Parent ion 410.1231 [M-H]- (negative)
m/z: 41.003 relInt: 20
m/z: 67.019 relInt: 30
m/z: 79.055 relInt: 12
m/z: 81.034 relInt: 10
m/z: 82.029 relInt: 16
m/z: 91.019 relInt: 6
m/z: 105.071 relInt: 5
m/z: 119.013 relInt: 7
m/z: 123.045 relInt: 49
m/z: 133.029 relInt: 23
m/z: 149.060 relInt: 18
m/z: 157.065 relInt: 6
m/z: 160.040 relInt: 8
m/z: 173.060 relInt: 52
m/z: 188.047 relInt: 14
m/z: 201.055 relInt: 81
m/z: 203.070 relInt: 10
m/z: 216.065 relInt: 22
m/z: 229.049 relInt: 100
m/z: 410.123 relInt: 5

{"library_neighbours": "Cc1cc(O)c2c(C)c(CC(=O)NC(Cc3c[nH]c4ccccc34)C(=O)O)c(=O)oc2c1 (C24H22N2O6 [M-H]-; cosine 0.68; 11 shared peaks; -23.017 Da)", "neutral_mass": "411.1318", "candidate_formulas": "C13H27ClFNO10 (-0.9 ppm), C11H22F4N5O5P (+2.2 ppm), C22H21NO7 (-3.5 ppm); 81 CHNOPSFCl formulas within 5 ppm", "formula": "C22H21NO7", "fragments": "229.049 C13H9O4-; 216.065 C12H10NO3-; 201.055 C12H9O3-; 173.060 C11H9O2-; 41.003 C2HO-", "class": "Amino acids, peptides, and analogues", "name": "EiM07-29502", "smiles": "Cc1cc(O)c2c(C)c(CC(=O)NC(Cc3ccc(O)cc3)C(=O)O)c(=O)oc2c1", "instrument": "Orbitrap ID-X, MSn scans merged into one pseudo-MS2", "collision_energy": "NCE 20/30/40/60 merged"}
